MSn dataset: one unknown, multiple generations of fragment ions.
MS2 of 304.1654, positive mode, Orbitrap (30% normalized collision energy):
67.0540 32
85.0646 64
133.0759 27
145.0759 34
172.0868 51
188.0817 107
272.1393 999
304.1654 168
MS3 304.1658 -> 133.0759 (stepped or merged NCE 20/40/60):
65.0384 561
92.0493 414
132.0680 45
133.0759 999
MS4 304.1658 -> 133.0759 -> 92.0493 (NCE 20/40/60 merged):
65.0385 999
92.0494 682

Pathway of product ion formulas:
C16H22N3O3+ -(C8H13NO3)-> C8H9N2+ -(C2H3N)-> C6H6N+
Adduct	[M+H]+
Formula	C16H21N3O3
Smiles	COCc1nc2ccccc2n1CC(=O)NCC1CCCO1
